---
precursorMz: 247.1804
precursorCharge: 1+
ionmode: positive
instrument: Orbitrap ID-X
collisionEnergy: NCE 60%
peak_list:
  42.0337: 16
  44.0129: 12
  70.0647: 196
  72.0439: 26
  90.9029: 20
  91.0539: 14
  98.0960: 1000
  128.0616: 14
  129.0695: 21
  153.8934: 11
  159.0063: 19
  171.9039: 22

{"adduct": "[M+H]+", "formula": "C15H22N2O", "smiles": "Cc1cccc(C)c1NC(=O)C1CCCCN1C", "name": "mepivacaine"}
